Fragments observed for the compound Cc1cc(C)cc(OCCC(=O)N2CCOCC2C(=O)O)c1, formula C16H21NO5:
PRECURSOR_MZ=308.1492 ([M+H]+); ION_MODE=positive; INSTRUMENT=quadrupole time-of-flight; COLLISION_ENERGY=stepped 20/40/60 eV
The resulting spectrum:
77.038 147
79.054 189
86.060 762
105.070 853
123.081 221
130.050 228
132.066 848
135.081 711
177.092 999
186.077 445
262.144 124
308.149 139
